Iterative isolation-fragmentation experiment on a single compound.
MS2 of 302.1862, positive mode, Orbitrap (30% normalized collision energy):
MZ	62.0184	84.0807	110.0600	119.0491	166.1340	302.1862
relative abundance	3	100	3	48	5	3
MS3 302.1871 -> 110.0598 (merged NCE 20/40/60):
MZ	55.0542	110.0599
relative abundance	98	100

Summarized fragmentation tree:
C17H24N3O2+ -(C11H16N2O)-> C6H8NO+
ADDUCT: [M+H]+
FORMULA: C17H23N3O2
CLASS: Benzene and substituted derivatives / Toluenes
SMILES: Cc1ccc(C(=O)N2CCN(C(=O)CN3CCCC3)C2)cc1
